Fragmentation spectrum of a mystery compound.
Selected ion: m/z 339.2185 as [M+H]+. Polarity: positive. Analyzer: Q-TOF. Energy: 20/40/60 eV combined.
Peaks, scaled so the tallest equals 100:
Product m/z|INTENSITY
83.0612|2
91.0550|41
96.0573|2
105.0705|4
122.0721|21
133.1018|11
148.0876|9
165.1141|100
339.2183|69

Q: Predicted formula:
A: C20H26N4O
Q: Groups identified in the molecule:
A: amide, aniline nitrogen, benzene ring, piperazine
Q: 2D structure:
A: CC(C)C(CC(=O)N1CCN(c2cccnn2)CC1)c1ccccc1
